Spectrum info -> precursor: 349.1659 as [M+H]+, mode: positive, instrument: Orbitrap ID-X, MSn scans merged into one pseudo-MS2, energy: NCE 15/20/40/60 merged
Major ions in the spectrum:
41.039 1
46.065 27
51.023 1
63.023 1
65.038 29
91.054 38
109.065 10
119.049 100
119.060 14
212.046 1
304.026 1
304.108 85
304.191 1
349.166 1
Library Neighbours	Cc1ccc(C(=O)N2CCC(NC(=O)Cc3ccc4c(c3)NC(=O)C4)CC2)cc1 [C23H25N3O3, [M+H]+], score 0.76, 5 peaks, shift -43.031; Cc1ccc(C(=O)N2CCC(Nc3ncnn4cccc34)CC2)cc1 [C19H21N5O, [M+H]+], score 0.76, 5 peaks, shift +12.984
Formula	C20H20N4O2
Smiles	Cc1ccc(C(=O)Nc2c(C(=O)N(C)C)cnn2-c2ccccc2)cc1
